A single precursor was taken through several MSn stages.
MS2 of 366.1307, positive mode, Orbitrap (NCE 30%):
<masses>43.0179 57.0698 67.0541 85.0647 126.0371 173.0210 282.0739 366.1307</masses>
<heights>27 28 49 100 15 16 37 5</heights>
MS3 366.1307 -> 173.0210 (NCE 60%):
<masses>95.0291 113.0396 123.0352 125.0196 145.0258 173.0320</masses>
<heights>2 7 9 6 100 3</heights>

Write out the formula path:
C19H19F3NO3+ -(C11H15NO2)-> C8H4F3O+
{"adduct": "[M+H]+", "formula": "C19H18F3NO3", "smiles": "O=C(Nc1ccc(OCC2CCCO2)cc1)c1cccc(C(F)(F)F)c1"}
